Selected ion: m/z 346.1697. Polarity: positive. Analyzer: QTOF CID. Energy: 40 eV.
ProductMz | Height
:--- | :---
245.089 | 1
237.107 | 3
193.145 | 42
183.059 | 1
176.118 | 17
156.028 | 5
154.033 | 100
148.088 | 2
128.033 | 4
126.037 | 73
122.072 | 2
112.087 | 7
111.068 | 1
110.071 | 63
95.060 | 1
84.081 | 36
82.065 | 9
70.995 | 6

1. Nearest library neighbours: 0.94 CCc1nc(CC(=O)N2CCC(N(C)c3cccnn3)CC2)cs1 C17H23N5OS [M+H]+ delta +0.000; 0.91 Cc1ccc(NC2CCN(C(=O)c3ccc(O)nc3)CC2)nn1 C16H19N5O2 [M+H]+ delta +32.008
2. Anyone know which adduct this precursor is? [M+H]+
3. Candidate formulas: C17H23N5OS (+0.3 ppm), C11H28ClN5O3S (+6.6 ppm), C10H28N5O4PS (+7.1 ppm); 44 CHNOPSFCl formulas within 10 ppm
4. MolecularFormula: C17H23N5OS
5. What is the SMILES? CCc1nc(CC(=O)N2CCC(Nc3ccc(C)nn3)CC2)cs1
6. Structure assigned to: 2-(2-ethyl-1,3-thiazol-4-yl)-1-{4-[(6-methylpyridazin-3-yl)amino]piperidin-1-yl}ethan-1-one
